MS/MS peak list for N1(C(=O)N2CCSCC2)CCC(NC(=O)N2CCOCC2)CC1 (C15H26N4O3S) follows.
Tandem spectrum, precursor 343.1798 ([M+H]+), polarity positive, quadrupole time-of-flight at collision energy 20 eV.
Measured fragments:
256.112 100 C11H18N3O2S+
88.077 52 C4H10NO+
153.067 29 C7H9N2O2+
240.136 25 C11H18N3O3+
130.032 8 C5H8NOS+
343.183 7 C15H27N4O3S+
114.056 6 C5H8NO2+
